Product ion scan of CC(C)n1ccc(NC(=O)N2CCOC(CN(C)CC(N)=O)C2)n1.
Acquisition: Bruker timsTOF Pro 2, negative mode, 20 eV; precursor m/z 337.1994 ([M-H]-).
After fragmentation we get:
mz	87.056	129.066	168.113	186.125	337.202
norm. int.	62	24	9	87	100
CCS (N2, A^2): 197.2
